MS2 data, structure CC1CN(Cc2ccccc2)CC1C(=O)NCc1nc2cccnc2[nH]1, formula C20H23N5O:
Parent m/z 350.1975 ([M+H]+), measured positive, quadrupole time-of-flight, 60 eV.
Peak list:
# M/Z | rel_int | label
91.055 | 100 | C7H7+
93.044 | 2 | 
101.040 | 3 | C8H5+
106.062 | 2 | 
132.055 | 15 | C7H6N3+
158.099 | 2 | C11H12N+
205.074 | 2 | 
220.087 | 7 | 
222.102 | 3 | 
